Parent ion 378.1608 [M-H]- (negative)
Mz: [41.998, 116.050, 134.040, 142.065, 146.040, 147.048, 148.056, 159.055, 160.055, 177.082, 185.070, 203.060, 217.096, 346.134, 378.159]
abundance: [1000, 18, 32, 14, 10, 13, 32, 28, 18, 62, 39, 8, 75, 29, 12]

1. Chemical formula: C22H22FN3O2
2. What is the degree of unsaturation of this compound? 13
3. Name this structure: N-[2-(5-fluoro-1H-indol-3-yl)ethyl]-1-(2-methoxyethyl)-1H-indole-3-carboxamide
4. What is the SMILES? O=C(NCCc1c[nH]c2ccc(F)cc12)c1cn(CCOC)c2ccccc12
5. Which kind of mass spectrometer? Orbitrap ID-X
6. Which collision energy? NCE 45%
